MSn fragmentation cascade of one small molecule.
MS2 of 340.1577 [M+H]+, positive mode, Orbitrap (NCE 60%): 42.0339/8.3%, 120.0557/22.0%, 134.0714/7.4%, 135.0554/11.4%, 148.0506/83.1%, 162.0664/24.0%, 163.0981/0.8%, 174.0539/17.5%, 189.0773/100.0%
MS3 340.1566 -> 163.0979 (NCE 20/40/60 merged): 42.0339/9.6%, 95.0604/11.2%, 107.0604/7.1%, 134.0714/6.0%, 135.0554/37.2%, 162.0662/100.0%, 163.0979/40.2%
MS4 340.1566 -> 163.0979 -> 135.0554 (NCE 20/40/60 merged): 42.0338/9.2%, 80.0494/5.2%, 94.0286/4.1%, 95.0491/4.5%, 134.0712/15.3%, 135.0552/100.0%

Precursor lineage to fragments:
C18H19FN5O+ -(C10H8FNO)-> C8H11N4+
Q: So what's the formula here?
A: C18H18FN5O
Q: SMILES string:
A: Cn1cc(-c2nn(C)cc2C(=O)Nc2ccc(F)c(C3CC3)c2)cn1
